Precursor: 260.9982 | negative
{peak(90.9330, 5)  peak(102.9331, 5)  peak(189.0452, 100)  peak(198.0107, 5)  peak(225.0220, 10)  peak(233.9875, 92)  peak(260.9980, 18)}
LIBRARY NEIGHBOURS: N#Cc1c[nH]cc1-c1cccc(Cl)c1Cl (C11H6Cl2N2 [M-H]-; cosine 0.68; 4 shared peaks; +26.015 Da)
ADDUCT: [M-H]-
FORMULA: C13H8Cl2N2
GROUPS: nitrile, benzene ring, aryl chloride
NAME: ANI-7
SMILES: N#CC(=Cc1ccc[nH]1)c1ccc(Cl)c(Cl)c1
INSTRUMENT: Orbitrap ID-X
COLLISION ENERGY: NCE 45
